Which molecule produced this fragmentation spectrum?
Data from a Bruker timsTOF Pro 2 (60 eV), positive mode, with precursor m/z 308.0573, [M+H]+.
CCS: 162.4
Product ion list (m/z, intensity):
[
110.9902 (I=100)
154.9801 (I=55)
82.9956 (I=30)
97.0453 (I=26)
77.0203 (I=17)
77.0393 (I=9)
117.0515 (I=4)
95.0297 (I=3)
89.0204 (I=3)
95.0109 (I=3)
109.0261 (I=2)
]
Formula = C12H12F3NO3S
Smiles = C1C(C(F)(F)F)CCCN1C(=O)c1ccc(C(=O)O)s1
